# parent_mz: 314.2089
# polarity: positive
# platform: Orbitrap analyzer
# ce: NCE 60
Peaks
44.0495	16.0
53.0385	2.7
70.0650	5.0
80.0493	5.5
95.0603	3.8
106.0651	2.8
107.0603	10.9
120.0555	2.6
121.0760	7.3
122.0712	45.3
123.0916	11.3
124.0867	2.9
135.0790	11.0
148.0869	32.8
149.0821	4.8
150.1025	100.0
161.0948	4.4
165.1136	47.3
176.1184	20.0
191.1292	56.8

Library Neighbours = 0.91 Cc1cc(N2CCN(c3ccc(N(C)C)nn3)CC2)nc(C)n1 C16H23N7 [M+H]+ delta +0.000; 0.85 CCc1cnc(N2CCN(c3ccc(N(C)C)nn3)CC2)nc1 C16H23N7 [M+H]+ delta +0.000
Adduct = [M+H]+
Formula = C16H23N7
Precursor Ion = C16H24N7+
Fragments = 191.1292 C10H15N4+; 176.1184 C10H14N3+; 165.1136 C8H13N4+; 150.1025 C8H12N3+; 148.0869 C8H10N3+; 135.0790 C7H9N3+; 122.0712 C6H8N3+; 44.0495 C2H6N+
Smiles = CCc1cc(N2CCN(c3ccc(N(C)C)nn3)CC2)ncn1
